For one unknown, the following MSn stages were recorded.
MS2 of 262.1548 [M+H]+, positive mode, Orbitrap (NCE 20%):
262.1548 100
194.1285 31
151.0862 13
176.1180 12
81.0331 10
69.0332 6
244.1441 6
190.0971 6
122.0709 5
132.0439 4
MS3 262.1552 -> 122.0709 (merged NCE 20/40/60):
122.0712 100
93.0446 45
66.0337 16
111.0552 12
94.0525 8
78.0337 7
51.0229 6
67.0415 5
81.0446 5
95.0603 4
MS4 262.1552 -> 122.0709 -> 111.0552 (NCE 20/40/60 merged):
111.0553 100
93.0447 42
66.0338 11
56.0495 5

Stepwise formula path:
C14H20N3O2+ -(C8H12O2)-> C6H8N3+
Q: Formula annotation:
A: C14H19N3O2
Q: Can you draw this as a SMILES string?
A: O=C(Nc1cccnc1N1CCC(O)CC1)C1CC1
